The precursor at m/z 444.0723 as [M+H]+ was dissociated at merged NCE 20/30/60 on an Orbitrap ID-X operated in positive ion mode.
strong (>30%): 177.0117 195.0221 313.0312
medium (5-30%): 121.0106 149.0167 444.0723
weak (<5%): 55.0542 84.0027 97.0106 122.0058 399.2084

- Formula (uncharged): C17H21N3O5S3
- Molecular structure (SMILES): CN(C(=O)c1cc(-c2cccs2)n(C2CCS(=O)(=O)C2)n1)C1CCS(=O)(=O)C1
